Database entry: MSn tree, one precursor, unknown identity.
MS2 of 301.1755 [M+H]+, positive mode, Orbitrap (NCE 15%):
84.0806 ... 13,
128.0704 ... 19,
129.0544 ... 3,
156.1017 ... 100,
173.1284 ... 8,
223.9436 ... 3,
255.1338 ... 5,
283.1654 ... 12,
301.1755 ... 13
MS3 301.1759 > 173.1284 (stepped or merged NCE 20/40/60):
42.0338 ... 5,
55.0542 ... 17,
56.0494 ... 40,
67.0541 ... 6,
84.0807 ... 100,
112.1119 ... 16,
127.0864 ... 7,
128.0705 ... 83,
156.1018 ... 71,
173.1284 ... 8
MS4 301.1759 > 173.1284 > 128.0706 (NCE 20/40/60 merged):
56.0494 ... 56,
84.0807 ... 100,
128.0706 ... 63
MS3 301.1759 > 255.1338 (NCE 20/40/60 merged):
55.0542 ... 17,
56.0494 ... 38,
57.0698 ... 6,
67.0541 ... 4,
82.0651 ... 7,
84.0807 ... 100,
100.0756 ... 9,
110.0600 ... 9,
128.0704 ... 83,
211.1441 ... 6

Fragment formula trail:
C14H25N2O5+ -(C6H8O3)-> C8H17N2O2+ -(C2H7N)-> C6H10NO2+
C14H25N2O5+ -(C2H6O)-> C12H19N2O4+
- Anyone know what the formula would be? C14H24N2O5
- Structure, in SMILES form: C(C(=O)NC1CCN(C(=O)OCC)CC1)C(C)CC(=O)O
